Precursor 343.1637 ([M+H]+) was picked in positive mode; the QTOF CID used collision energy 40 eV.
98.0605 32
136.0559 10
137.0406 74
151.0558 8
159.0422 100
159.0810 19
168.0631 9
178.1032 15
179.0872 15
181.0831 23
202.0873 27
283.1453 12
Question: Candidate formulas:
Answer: C17H21F3N2O2 (+2.7 ppm), C16H26ClF3O2 (-2.7 ppm), C15H18N8O2 (+3.4 ppm), C16H27N2O2PS (+9.8 ppm); 57 CHNOPSFCl formulas within 10 ppm
Question: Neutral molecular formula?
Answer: C17H21F3N2O2
Question: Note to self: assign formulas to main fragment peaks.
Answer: 283.1453 C17H19N2O2+, 178.1032 C11H13FN+, 98.0605 C5H8NO+
Question: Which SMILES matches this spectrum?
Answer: FC(F)(F)c1cccc(C(C)(C)CNC(=O)C2CCC(=O)NC2)c1
Question: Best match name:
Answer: N-{2-methyl-2-[3-(trifluoromethyl)phenyl]propyl}-6-oxopiperidine-3-carboxamide
